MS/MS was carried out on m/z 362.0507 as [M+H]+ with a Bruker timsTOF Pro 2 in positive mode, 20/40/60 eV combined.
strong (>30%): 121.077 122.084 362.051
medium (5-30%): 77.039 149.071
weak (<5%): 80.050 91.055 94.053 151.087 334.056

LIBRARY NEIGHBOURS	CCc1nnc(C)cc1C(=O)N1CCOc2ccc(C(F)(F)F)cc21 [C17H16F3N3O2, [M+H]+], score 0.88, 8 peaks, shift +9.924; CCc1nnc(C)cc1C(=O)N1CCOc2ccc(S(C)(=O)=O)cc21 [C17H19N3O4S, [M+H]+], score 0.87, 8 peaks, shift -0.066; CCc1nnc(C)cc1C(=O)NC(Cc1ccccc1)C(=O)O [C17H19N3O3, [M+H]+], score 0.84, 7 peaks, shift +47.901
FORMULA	C16H16BrN3O2
GROUPS	amide; benzene ring; aryl bromide
SMILES	CCc1nnc(C)cc1C(=O)N1CCOc2c(Br)cccc21
